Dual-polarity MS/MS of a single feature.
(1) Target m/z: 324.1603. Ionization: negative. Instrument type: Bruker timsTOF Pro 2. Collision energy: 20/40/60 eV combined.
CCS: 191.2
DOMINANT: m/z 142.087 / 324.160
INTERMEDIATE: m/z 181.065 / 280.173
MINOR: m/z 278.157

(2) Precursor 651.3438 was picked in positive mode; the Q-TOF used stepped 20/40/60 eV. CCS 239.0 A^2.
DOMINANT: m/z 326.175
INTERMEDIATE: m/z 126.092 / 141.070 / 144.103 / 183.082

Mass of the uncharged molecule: 325.1676 from 324.1603 as [M-H]-; 325.1683 from 651.3438 as [2M+H]+.
Elemental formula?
C20H23NO3
Main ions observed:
from the [M-H]- precursor, 181.065 C13H9O-, 142.087 C7H12NO2-
Resolved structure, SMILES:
O=C(O)CC1CCCN(C(=O)CCc2cccc3ccccc23)C1
